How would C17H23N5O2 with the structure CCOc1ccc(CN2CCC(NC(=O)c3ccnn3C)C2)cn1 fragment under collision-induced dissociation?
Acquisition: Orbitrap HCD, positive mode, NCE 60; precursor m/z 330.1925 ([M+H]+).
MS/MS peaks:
136.0754[12] = C8H10NO+
108.0440[100] = C6H6NO+
80.0491[9] = C5H6N+
53.0384[4] = C4H5+
